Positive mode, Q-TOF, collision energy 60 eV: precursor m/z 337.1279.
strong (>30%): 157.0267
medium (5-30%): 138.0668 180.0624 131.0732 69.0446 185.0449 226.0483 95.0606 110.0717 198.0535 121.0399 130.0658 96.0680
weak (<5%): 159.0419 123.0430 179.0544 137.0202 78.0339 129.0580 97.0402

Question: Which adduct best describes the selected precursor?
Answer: [M+H]+
Question: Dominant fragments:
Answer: 226.0483 C11H7F3NO+; 180.0624 C10H8F2N+; 138.0668 C6H8N3O+; 110.0717 C5H8N3+; 95.0606 C5H7N2+
Question: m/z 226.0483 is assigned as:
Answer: C11H7F3NO+
Question: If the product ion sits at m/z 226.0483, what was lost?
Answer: C5H9N3
Question: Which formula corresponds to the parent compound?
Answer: C16H15F3N4O
Question: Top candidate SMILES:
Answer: Cc1n[nH]c(C)c1NC(=O)c1cc2cc(C(F)(F)F)ccc2n1C
